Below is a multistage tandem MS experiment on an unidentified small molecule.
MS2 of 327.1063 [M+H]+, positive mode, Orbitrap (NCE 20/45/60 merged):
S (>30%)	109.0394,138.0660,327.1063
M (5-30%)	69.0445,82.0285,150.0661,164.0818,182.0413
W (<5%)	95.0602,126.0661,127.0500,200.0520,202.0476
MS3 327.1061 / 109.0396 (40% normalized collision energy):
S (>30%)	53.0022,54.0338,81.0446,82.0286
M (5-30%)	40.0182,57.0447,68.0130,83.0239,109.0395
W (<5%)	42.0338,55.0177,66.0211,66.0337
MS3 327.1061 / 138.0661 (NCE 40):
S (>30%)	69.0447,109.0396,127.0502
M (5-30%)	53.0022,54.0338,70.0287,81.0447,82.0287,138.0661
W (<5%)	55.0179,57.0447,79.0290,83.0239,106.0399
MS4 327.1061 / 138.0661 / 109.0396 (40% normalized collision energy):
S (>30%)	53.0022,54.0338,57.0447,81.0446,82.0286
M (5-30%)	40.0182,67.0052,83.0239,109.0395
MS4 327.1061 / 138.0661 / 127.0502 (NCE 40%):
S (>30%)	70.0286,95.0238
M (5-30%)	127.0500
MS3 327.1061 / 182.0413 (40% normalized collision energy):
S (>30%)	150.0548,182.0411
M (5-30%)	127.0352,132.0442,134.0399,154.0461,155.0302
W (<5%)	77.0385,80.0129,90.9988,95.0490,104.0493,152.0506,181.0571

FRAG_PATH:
C14H14F3N4O2+, minus C9H9F3N2O gives C5H5N2O+
C14H14F3N4O2+, minus C8H6F3NO gives C6H8N3O+, minus CH3N gives C5H5N2O+
C14H14F3N4O2+, minus C5H8FN3O gives C9H6F2NO+
{"formula": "C14H13F3N4O2", "smiles": "COc1ccnc(N2CC(Oc3ccnc(C(F)(F)F)c3)C2)n1"}
